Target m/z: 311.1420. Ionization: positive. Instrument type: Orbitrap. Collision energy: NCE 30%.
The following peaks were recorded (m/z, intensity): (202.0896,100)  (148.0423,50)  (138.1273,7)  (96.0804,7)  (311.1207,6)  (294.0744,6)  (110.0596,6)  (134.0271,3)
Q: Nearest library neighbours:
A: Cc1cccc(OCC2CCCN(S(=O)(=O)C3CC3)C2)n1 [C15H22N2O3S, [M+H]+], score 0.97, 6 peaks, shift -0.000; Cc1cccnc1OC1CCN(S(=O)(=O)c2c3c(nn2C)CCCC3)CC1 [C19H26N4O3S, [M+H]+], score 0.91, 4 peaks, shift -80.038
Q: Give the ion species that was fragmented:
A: [M+H]+
Q: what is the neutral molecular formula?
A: C15H22N2O3S
Q: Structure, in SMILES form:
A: CN(Cc1ccccc1)C(=O)C1CCN(S(C)(=O)=O)CC1
Q: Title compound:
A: N-benzyl-N-methyl-1-(methylsulfonyl)-4-piperidinecarboxamide
